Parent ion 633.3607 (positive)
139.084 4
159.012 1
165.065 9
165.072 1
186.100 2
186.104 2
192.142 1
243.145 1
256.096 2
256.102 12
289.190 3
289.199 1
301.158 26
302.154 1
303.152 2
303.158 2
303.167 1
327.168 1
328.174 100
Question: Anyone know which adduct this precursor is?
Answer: [2M+Na]+
Question: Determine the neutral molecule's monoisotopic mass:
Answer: 305.1852
Question: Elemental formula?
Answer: C15H23N5O2
Question: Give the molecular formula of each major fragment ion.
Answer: 328.174 C15H23N5NaO2+; 165.065 C6H10N2NaO2+; 139.084 C5H12N2NaO+
Question: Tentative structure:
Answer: CCNC(=O)C(C)NC(=O)Nc1cc(C#N)cn1C(C)(C)C
Question: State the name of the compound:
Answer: 2-{[(1-tert-butyl-4-cyano-1H-pyrrol-2-yl)carbamoyl]amino}-N-ethylpropanamide
Question: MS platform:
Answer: Bruker timsTOF Pro 2
Question: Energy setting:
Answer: 20/40/60 eV combined
Question: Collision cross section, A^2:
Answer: 243.9
